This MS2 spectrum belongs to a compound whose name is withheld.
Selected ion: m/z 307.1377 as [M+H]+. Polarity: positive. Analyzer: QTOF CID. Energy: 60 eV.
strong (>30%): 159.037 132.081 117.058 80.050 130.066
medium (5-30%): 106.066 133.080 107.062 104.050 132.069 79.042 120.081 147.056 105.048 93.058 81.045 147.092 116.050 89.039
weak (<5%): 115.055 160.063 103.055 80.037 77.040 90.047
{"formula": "C15H16F2N4O", "smiles": "C(NC(=O)c1cc(C(F)F)n(C)n1)(c1ccncc1)C1CC1"}
